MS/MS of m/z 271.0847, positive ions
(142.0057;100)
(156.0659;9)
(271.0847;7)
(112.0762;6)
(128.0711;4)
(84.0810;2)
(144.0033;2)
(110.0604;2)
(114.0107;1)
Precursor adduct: [M+H]+. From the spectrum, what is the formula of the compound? C12H15ClN2O3. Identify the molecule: 1-(4-chloro-1-methyl-1H-pyrrole-2-carbonyl)piperidine-4-carboxylic acid. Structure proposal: Cn1cc(Cl)cc1C(=O)N1CCC(C(=O)O)CC1. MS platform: Bruker timsTOF Pro 2. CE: 20 eV. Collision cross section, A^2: 160.9.
